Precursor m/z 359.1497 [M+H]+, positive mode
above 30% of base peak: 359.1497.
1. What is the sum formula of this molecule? C21H18N4O2
2. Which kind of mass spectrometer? Orbitrap ID-X
3. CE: NCE 20
